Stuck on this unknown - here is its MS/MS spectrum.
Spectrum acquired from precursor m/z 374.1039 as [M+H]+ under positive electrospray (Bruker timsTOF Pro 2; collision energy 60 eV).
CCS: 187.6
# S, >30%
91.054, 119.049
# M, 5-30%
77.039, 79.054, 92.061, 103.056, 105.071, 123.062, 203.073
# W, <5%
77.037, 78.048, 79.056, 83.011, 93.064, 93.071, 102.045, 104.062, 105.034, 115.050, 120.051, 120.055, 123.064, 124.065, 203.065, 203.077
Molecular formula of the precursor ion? C17H19F3NO3S+. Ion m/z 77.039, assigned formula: C3H6FO+. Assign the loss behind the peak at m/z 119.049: C9H12F3NO2S. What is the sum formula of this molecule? C17H18F3NO3S. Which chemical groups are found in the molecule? sulfonamide; benzene ring; trifluoromethyl. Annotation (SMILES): FC(F)(F)COCc1ccc(CNS(=O)(=O)c2ccc(C)cc2)cc1.
